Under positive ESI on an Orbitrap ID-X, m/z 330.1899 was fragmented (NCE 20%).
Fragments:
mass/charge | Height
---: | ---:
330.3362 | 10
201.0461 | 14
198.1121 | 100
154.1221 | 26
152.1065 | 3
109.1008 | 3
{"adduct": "[M+H]+", "neutral_mass": "329.1838", "candidate_formulas": "C15H22F3N5 (-0.3 ppm), C9H24FN7O5 (+1.0 ppm), C11H28ClN5O4 (-1.1 ppm), C16H27NO6 (-3.7 ppm), C20H27NOS (+3.9 ppm); 13 CHNOPSFCl formulas within 5 ppm", "formula": "C16H27NO6", "fragments": "198.1121 C10H16NO3+, 154.1221 C9H16NO+, 152.1065 C9H14NO+, 109.1008 C8H13+"}
